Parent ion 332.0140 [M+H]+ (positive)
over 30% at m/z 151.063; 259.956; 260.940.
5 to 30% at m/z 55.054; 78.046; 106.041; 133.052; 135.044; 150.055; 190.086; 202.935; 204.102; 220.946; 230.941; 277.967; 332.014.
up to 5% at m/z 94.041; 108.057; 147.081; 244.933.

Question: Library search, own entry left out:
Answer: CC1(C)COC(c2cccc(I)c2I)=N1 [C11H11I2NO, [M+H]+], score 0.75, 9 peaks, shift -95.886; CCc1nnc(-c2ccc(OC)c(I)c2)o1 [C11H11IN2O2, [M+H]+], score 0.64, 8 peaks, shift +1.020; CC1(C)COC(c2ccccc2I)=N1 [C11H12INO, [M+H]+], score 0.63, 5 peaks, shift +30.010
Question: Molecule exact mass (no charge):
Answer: 331.0069
Question: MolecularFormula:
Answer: C12H14INO2
Question: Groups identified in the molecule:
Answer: methoxy, benzene ring
Question: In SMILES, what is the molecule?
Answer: N1=C(c2cccc(OC)c2I)OCC1(C)C
Question: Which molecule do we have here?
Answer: 2-(2-iodo-3-methoxyphenyl)-4,4-dimethyl-4,5-dihydro-1,3-oxazole
Question: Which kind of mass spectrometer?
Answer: Orbitrap ID-X
Question: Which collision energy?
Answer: 45% (normalized)
